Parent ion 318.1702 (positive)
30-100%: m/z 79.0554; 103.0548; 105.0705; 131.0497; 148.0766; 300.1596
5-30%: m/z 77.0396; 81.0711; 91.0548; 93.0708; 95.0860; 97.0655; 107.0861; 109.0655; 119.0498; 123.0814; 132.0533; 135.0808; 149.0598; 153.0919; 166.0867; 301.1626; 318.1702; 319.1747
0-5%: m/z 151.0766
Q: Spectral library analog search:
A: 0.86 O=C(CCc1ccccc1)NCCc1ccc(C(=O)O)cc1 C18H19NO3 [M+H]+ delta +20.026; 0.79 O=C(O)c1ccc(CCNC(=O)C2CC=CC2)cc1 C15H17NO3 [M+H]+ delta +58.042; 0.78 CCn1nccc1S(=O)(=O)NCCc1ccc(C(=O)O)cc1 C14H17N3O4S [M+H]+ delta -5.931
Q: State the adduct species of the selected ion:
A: [M+H]+
Q: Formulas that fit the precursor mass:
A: C18H23NO4 (+0.7 ppm), C13H26F3NO2S (-2.2 ppm), C9H22F3N7S (+6.2 ppm), C12H25F2NO6 (-6.5 ppm), C16H22F3NO2 (+8.4 ppm); 27 CHNOPSFCl formulas within 10 ppm
Q: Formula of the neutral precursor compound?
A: C18H23NO4
Q: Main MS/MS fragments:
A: 300.1596 C18H22NO3+, 131.0497 C9H7O+, 103.0548 C8H7+
Q: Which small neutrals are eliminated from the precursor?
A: H2O (water) to 300.1596
Q: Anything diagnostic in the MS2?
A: 91.0548 = benzyl/tropylium, 77.0396 = phenyl
Q: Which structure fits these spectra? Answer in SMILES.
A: O=C(O)c1ccc(CCNC(=O)C2CC2C2CCOCC2)cc1
Q: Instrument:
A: Bruker timsTOF Pro 2
Q: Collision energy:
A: stepped 20/40/60 eV
Q: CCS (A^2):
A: 170.1
